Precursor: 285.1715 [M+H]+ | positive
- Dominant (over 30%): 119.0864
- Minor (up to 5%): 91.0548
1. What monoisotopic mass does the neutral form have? 284.1637
2. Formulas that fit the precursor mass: C16H20N4O (+1.8 ppm), C9H17FN10 (+7.2 ppm), C10H25ClN4O3 (+9.5 ppm); 16 CHNOPSFCl formulas within 10 ppm
3. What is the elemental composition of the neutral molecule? C16H20N4O
4. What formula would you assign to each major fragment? 119.0864 C9H11+
5. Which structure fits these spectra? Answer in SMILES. Cc1ccc(CN(C(=O)c2n[nH]nc2C)C2CC2)cc1C
6. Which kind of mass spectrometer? Bruker timsTOF Pro 2
7. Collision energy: 20 eV
8. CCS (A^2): 168.4
